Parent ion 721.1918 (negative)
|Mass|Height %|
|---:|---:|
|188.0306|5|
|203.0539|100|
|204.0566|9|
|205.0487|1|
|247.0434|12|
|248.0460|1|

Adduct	[2M-H]-
Formula	C18H19NO5S
Name	4-[4-(4-methoxyphenyl)-5-methylthiophene-2-carbonyl]morpholine-3-carboxylic acid
Smiles	COc1ccc(-c2cc(C(=O)N3CCOCC3C(=O)O)sc2C)cc1
Instrument	Bruker timsTOF Pro 2
Collision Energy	60 eV
Ccs	249.6
